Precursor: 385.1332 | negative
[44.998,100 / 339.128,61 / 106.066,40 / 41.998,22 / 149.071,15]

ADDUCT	[M+HCOO]-
CANDIDATE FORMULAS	C10H16N10O4 (-1.8 ppm), C18H20N4OS (-2.3 ppm), C12H19F3N4O4 (-2.5 ppm), C10H19ClF2N8O (+3.4 ppm); 31 CHNOPSFCl formulas within 5 ppm
FORMULA	C18H20N4OS
DIAGNOSTIC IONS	41.998 = cyanate
RDBE	11
SMILES	Cc1ccccc1NC(=O)NCCc1nc(-c2cccs2)cn1C
INSTRUMENT	Orbitrap ID-X
COLLISION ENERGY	NCE 20
